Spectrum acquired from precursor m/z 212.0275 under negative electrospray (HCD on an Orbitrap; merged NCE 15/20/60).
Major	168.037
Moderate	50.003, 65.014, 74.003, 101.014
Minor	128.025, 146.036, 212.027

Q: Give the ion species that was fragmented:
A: [M-H]-
Q: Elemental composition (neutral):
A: C8H5F2N3O2
Q: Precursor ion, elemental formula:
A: C8H4F2N3O2-
Q: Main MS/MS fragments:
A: 168.037 C7H4F2N3-; 128.025 C7H2N3-; 101.014 C6HN2-
Q: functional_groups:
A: carboxylic acid; pyrazole; pyrimidine
Q: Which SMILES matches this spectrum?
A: O=C(O)c1cc2nc(C(F)F)ccn2n1
Q: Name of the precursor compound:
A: 5-(DIFLUOROMETHYL)PYRAZOLO[1,5-A]PYRIMIDINE-2-CARBOXYLIC ACID
